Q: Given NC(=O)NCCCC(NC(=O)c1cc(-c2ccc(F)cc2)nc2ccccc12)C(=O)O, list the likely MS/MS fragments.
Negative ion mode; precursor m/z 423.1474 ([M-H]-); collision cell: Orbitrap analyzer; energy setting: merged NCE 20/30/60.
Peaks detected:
msms = {222.0707: 1000, 336.1496: 636, 380.1396: 416, 423.1454: 152, 221.0629: 140, 41.9980: 111, 240.0811: 100, 308.1549: 44, 266.0604: 33, 406.1186: 30, 139.0503: 27, 362.1287: 25}
